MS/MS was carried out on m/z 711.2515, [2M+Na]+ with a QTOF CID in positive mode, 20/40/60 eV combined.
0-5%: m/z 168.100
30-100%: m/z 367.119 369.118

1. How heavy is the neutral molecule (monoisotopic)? 344.1303
2. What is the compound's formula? C16H22ClFN2O3
3. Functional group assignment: alcohol, urea, benzene ring, morpholine, aryl fluoride, aryl chloride
4. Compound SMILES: CC(O)CC1COCCN1C(=O)NCCc1c(F)cccc1Cl
